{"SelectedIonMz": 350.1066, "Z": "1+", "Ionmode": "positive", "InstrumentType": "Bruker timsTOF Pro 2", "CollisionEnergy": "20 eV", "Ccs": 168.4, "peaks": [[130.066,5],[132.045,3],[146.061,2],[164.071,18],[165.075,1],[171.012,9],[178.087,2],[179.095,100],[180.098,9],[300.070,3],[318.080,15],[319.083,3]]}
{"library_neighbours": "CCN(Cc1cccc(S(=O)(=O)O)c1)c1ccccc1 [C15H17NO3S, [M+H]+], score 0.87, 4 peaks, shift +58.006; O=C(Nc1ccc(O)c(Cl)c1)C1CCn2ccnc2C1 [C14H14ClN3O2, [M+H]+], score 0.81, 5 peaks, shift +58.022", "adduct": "[M+H]+", "candidate_formulas": "C17H19NO5S (+2.7 ppm), C23H12FN3 (-6.3 ppm), C21H19NS2 (+9.8 ppm); 83 CHNOPSFCl formulas within 10 ppm", "formula": "C17H19NO5S", "precursor_ion": "C17H20NO5S+", "groups": "ester, methoxy, aniline nitrogen, sulfonamide, benzene ring", "smiles": "CCN(c1ccccc1C(=O)OC)S(=O)(=O)c1ccccc1OC"}
